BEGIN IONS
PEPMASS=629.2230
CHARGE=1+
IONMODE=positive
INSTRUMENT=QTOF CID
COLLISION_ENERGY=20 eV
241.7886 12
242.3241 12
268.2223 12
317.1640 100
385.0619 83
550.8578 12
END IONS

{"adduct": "[2M+H]+", "neutral_mass": "314.1089", "formula": "C17H18N2O2S"}
